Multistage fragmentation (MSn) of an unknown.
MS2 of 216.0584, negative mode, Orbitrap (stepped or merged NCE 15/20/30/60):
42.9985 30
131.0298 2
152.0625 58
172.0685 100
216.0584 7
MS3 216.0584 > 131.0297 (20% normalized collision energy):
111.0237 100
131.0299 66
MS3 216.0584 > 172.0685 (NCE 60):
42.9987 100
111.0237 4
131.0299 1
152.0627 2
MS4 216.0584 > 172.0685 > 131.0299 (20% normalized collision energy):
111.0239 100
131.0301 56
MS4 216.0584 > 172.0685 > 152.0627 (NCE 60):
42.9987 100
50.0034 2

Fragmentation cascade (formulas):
C8H8F2N3O2- -(C4H5O2)-> C4H3F2N3-
C8H8F2N3O2- -(CO2)-> C7H8F2N3- -(C3H5)-> C4H3F2N3-
C8H8F2N3O2- -(CO2)-> C7H8F2N3- -(FH)-> C7H7FN3-
Identify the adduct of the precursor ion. [M-H]-. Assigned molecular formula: C8H9F2N3O2. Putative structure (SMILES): O=C(O)C1CCc2nnc(C(F)F)n2C1.
